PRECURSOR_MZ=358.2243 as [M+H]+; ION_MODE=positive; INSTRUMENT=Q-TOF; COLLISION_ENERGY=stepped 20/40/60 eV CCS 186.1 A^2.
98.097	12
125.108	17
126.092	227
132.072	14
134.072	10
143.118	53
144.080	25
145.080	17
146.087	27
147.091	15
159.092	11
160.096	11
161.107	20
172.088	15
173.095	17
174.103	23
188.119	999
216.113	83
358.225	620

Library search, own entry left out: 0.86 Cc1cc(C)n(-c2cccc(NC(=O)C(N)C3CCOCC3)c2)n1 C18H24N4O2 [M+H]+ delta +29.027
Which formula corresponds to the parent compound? C19H27N5O2
Number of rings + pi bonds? 9
Functional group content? amide, lactam, pyridine, pyrazole
Proposed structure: Cc1nc2c(c(C)nn2C)c(C)c1CC(=O)NC(C)CN1CCCC1=O
What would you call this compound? N-[1-(2-oxopyrrolidin-1-yl)propan-2-yl]-2-{1,3,4,6-tetramethyl-1H-pyrazolo[3,4-b]pyridin-5-yl}acetamide
